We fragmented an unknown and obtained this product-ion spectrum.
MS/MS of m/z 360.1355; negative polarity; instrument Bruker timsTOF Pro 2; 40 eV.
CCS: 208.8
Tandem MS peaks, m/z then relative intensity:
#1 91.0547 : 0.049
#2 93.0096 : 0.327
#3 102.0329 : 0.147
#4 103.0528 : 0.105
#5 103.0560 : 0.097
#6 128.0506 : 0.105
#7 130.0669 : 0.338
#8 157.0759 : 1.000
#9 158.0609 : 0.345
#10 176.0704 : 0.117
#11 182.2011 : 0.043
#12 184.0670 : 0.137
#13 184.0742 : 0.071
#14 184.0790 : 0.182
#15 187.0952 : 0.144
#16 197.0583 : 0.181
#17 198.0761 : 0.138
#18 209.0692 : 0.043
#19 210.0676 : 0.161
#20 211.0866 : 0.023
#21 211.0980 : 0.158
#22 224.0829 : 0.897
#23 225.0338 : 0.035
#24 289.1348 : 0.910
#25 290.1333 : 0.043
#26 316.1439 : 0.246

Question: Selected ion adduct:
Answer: [M-H]-
Question: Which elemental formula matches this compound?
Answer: C21H19N3O3
Question: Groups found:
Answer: carboxylic acid, amide, benzene ring, pyrazole
Question: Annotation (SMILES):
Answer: c1ccccc1Cn1cc(C(=O)N2Cc3ccccc3CC2C(=O)O)cn1
